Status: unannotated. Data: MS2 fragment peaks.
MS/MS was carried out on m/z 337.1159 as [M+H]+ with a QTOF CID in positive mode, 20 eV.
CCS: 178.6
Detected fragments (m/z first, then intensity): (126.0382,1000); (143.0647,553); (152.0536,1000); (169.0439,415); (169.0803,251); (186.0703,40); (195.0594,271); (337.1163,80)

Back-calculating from [M+H]+, 337.1159 - 1.0073 yields a neutral mass of 336.1086 Da.
Mass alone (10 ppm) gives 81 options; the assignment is C15H20N4OS2, error +2.3 ppm, RDBE 8.
Going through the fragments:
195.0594 C9H11N2OS+, loss of C6H10N2S
186.0703 C7H12N3OS+, loss of C8H9NS
169.0803 C8H13N2S+, loss of C7H8N2OS
169.0439 C7H9N2OS+, loss of C8H12N2S
152.0536 C8H10NS+, loss of C7H11N3OS
143.0647 C6H11N2S+, loss of C9H10N2OS
126.0382 C6H8NS+, loss of C9H13N3OS
Structural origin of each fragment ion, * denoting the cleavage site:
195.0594 *C(=O)NC(C)c1csc(C2CC2)n1
186.0703 *NC(=O)NC(C)c1ncc(C)s1
169.0803 *NC(C)c1csc(C2CC2)n1
169.0439 *C(=O)NC(C)c1ncc(C)s1
So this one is 1-[1-(2-cyclopropyl-1,3-thiazol-4-yl)ethyl]-3-[1-(5-methyl-1,3-thiazol-2-yl)ethyl]urea, C15H20N4OS2, with SMILES Cc1cnc(C(C)NC(=O)NC(C)c2csc(C3CC3)n2)s1.
